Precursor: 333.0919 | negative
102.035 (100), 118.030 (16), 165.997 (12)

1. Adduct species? [M-H]-
2. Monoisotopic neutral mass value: 334.0987
3. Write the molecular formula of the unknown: C16H18N2O4S
4. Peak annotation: 165.997 C7H4NO2S-; 102.035 C7H4N-
5. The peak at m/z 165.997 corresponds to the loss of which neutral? C9H13NO2
6. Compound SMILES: N#Cc1ccccc1S(=O)(=O)N1C(C(=O)O)CC2CCCCC21
7. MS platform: Bruker timsTOF Pro 2
8. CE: 40 eV
9. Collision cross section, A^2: 174.3
